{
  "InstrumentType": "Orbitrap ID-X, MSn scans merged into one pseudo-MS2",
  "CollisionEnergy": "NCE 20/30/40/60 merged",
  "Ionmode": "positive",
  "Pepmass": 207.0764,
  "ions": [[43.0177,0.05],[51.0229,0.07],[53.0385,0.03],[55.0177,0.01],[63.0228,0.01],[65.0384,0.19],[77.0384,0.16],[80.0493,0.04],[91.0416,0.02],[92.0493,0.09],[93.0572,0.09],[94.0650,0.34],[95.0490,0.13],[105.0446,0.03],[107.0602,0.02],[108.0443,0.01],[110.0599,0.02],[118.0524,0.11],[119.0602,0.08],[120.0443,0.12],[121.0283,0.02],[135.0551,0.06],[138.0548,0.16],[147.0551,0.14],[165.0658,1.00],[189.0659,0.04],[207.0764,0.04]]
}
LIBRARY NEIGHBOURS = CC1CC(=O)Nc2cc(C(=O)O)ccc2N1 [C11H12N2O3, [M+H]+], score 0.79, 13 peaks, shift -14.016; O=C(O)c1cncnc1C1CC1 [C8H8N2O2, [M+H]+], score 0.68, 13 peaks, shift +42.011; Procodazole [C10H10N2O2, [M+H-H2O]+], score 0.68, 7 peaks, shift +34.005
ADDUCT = [M+H]+
NEUTRAL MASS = 206.0691
CANDIDATE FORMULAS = C10H10N2O3 (-0.1 ppm), C8H12F2N2S (+1.0 ppm), C5H11ClN6O (+4.1 ppm)
FORMULA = C10H10N2O3
DIAGNOSTIC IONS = 77.0384 = phenyl
SMILES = O=C1CCNc2ccc(C(=O)O)cc2N1
